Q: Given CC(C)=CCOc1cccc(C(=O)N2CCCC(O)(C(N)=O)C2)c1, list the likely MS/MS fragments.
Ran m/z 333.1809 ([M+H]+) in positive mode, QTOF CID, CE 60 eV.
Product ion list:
large at m/z 93.034 [C6H5O+]	121.029 [C7H5O2+].
medium at m/z 65.040 [C5H5+].
